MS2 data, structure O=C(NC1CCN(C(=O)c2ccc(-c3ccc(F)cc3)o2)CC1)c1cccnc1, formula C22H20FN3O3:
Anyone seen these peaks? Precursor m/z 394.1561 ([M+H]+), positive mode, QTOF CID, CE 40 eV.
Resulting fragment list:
m/z;intensidade;atribuição
78.034;23;C5H4N+
106.029;112;
123.056;22;
133.045;305;C9H6F+
189.035;999;C11H6FO2+
